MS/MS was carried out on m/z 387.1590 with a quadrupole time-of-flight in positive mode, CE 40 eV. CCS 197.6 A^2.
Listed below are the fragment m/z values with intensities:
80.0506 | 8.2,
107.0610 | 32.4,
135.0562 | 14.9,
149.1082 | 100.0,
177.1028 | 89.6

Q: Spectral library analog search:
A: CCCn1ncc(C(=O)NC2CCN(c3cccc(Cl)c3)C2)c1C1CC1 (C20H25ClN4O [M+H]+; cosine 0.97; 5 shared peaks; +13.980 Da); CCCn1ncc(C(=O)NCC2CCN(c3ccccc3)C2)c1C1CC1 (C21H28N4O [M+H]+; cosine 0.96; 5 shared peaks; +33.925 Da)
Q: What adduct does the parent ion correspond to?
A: [M+H]+
Q: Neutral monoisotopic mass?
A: 386.1510
Q: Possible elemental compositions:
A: C17H32ClFO2S2 (+0.2 ppm), C20H23ClN4O2 (+2.0 ppm), C10H21ClF2N10O2 (+3.0 ppm), C13H28ClN4O5P (+8.1 ppm), C16H19ClN10 (+8.9 ppm); 112 CHNOPSFCl formulas within 10 ppm
Q: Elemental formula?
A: C20H23ClN4O2
Q: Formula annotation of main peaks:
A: 177.1028 C10H13N2O+; 149.1082 C9H13N2+; 107.0610 C6H7N2+
Q: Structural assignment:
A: CCCn1ncc(C(=O)NC2CCN(c3ccc(Cl)cc3)C2=O)c1C1CC1
